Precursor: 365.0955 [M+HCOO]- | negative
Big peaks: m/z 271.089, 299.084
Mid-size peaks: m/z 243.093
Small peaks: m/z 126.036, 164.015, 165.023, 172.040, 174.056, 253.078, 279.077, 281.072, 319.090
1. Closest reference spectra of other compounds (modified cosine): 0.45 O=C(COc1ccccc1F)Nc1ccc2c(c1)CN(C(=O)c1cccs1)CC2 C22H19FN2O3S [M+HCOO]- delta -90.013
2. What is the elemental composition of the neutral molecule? C16H14F2N2O3
3. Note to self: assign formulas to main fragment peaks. 299.084 C16H12FN2O3-; 281.072 C16H10FN2O2-; 271.089 C15H12FN2O2-
4. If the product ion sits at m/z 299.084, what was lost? CH3FO2
5. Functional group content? amide; benzene ring; aryl fluoride
6. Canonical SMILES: NC(=O)c1cccc(CNC(=O)COc2ccc(F)cc2F)c1
7. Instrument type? Bruker timsTOF Pro 2
8. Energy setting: 20 eV
9. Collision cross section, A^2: 177.2
